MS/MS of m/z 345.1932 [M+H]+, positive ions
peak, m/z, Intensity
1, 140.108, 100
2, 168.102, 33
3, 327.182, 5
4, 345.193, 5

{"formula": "C18H24N4O3", "smiles": "Cc1ccc(-c2n[nH]c(NC(=O)C(C(C)C)N3CCCC3=O)c2C)o1", "instrument": "Bruker timsTOF Pro 2", "collision_energy": "20 eV", "ccs": "185.8"}
